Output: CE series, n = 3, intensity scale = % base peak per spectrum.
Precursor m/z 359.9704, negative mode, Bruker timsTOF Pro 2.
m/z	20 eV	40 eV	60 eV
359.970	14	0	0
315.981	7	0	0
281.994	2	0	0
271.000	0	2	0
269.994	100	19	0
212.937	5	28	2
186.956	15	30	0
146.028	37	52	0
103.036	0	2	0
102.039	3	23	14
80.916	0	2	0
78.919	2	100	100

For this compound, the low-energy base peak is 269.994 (C11H10BrFNO-) and the high-energy base peak is 78.919 (Br-).
- Adduct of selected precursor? [M-H]-
- What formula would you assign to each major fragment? 269.994 C11H10BrFNO-; 212.937 C8H3BrFO-; 186.956 C7H5BrF-; 146.028 C5H8NO2S-; 102.039 C4H8NS-; 78.919 Br-
- What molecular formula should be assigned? C13H13BrFNO3S
- Suggested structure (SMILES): O=C(Cc1ccc(F)c(Br)c1)NC1(C(=O)O)CCSC1
